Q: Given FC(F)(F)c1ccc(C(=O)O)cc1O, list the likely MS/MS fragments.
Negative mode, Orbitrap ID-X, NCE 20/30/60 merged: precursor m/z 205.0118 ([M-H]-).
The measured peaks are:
LARGE (>30%) at m/z 161.0212 / 205.0108.
MEDIUM (5-30%) at m/z 70.9933 / 73.0078 / 93.0141 / 119.0133 / 121.0090 / 139.0195 / 141.0152 / 185.0046.
SMALL (<5%) at m/z 113.0204.
